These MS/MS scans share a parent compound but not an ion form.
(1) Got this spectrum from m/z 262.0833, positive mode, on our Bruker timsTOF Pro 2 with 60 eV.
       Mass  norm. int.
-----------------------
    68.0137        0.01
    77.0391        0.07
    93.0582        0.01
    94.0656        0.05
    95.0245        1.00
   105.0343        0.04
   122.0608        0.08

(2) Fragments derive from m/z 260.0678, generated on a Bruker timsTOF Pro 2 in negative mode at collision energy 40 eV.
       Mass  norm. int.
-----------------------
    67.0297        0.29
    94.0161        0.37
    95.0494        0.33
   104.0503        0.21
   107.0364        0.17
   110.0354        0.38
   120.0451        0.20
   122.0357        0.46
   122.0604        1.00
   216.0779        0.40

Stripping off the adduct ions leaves 261.0760 from 262.0833 as [M+H]+; 261.0751 from 260.0678 as [M-H]-.
Q: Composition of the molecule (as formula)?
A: C12H11N3O4
Q: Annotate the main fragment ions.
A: from the [M+H]+ precursor, 122.0608 C7H8NO+; 105.0343 C7H5O+; 95.0245 C4H3N2O+; 94.0656 C6H8N+; 77.0391 C6H5+
Q: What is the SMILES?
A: O=C(O)C1c2ccoc2CCN1C(=O)c1cnc[nH]1
Q: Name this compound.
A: 5-(1H-imidazole-5-carbonyl)-4H,5H,6H,7H-furo[3,2-c]pyridine-4-carboxylic acid
